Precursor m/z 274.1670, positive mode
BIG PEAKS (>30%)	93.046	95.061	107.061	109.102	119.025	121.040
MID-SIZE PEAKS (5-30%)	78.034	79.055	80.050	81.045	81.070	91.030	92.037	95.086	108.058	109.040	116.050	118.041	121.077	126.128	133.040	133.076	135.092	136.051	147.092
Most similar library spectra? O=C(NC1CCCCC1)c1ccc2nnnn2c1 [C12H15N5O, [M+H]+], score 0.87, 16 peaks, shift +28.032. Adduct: [M+H]+. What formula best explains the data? C14H19N5O. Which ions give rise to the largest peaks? 109.102 C8H13+, 95.086 C7H11+, 81.070 C6H9+, 80.050 C5H6N+, 78.034 C5H4N+. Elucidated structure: CC1(C)CCC(NC(=O)c2ccc3nnnn3c2)CC1. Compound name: N-(4,4-dimethylcyclohexyl)-[1,2,3,4]tetrazolo[1,5-a]pyridine-6-carboxamide. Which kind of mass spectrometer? Bruker timsTOF Pro 2. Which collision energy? 40 eV. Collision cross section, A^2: 177.1.
